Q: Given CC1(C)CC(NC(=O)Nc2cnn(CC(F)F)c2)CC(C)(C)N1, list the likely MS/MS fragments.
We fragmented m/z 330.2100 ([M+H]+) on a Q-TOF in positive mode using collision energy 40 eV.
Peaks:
79.055 2 C6H7+
81.071 20 C6H9+
84.081 100 C5H10N+
95.086 5 C7H11+
123.118 51 C9H15+
140.144 5 C9H18N+
148.068 2 C5H8F2N3+
174.049 12 C6H6F2N3O+
191.074 10 C6H9F2N4O+
257.121 10 C11H15F2N4O+
Collision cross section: 178.8
